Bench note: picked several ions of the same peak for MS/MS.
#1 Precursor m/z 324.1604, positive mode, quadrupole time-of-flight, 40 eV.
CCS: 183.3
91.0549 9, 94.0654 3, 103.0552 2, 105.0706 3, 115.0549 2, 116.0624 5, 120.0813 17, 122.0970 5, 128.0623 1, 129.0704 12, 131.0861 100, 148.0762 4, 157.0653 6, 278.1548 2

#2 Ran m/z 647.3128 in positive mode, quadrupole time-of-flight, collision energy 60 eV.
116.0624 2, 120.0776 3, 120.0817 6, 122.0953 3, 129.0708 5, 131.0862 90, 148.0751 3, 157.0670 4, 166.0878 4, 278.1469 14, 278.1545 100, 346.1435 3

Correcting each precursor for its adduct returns 323.1531 from 324.1604 as [M+H]+; 323.1528 from 647.3128 as [2M+H]+.
FORMULA	C20H21NO3
FRAGMENTS	from the [2M+H]+ precursor, 278.1545 C19H20NO+, 157.0670 C11H9O+, 131.0862 C10H11+, 129.0708 C10H9+, 120.0817 C8H10N+
SMILES	CC(C(=O)O)c1cccc(NC(=O)Cc2ccc3c(c2)CCC3)c1
